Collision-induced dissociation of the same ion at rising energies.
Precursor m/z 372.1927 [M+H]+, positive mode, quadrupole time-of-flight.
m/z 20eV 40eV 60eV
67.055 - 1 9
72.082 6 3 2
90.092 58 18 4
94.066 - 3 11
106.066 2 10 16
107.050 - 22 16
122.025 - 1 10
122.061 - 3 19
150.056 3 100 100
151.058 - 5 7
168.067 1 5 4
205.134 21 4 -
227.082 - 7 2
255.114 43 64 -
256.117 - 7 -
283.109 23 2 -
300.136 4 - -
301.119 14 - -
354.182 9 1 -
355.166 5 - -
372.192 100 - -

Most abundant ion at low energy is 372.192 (C20H26N3O4+); at high energy it is 150.056 (C8H8NO2+).
Suggest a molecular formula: C20H25N3O4. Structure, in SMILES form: C(=O)(Nc1ccc(CC(=O)NC(CC)CO)cc1)c1coc(C2CCC2)n1.
